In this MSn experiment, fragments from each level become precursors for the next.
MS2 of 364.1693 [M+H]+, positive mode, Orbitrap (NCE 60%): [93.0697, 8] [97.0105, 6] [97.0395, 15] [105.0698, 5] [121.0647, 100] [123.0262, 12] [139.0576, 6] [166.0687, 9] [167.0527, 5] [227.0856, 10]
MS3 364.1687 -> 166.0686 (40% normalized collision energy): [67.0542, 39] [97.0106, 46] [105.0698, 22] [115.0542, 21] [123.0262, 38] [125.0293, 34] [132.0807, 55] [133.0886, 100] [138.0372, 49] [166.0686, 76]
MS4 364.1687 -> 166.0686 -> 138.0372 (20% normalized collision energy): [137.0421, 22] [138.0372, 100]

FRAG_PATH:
C18H26N3O3S+ -(C9H14N2O3)-> C9H12NS+ -(C2H4)-> C7H8NS+
- What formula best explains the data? C18H25N3O3S
- Putative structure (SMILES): O=C(CCCCC1SCC2NC(=O)NC21)NCCc1ccc(O)cc1
- Best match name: Biotinyl tyramide
